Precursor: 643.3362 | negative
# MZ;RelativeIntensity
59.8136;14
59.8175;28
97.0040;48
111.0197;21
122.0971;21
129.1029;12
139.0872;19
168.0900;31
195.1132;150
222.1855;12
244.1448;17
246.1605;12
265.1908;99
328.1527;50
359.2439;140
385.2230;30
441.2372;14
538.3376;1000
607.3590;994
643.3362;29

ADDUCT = [M+Cl]-
FORMULA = C33H48N6O5
PRECURSOR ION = C33H48ClN6O5-
FRAGMENTS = 607.3590 C33H47N6O5-; 538.3376 C30H44N5O4-; 359.2439 C20H31N4O2-
SMILES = CCC(C)C(NC(=O)C(CC1CCCCC1)NC(=O)c1ccno1)C(=O)NCc1cccc(C(=O)N2CCC(CN)CC2)c1
INSTRUMENT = Orbitrap ID-X
COLLISION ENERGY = merged NCE 20/30/60
